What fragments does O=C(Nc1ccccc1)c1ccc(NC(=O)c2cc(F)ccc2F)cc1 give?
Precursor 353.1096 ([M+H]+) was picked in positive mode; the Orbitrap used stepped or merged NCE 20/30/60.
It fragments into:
260.0520[1.00] [C14H8F2NO2+] | 141.0153[0.89] [C7H3F2O+] | 121.0288[0.76] | 353.1099[0.35] [C20H15F2N2O2+] | 234.0728[0.09] [C13H10F2NO+] | 111.0445[0.07] | 65.0387[0.05] | 140.0313[0.04] [C7H4F2N+] | 120.0445[0.02] [C7H6NO+]
